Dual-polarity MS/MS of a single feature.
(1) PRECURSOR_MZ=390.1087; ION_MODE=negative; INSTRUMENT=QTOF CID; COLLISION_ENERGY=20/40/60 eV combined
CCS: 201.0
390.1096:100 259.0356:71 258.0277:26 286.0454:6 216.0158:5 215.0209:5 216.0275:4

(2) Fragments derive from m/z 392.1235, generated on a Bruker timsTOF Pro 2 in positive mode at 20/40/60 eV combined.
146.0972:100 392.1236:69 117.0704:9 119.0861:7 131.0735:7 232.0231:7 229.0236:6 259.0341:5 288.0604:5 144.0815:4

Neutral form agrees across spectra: 391.1160 from 390.1087 as [M-H]-, 391.1162 from 392.1235 as [M+H]+.
formula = C22H18FN3OS
fragments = from the [M-H]- precursor, 286.0454 C14H9FN3OS-, 259.0356 C13H8FN2OS-, 258.0277 C13H7FN2OS-, 216.0158 C11H5FN2S-
smiles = O=c1[nH]c(CN2CCc3ccccc3C2)nc2cc(-c3ccc(F)cc3)sc12
